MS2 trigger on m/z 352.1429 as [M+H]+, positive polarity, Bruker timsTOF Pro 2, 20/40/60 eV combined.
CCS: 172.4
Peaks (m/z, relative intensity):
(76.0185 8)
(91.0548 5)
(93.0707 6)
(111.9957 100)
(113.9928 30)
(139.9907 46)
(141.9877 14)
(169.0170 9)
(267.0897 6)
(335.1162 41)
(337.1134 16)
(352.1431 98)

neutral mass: 351.1350
precursor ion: C17H23ClN3O3+
formula: C17H22ClN3O3
rdbe: 8
groups: amide, pyridine, piperidine, aryl chloride
smiles: NC(=O)C1CCOC1CC1CCN(C(=O)c2ncccc2Cl)CC1
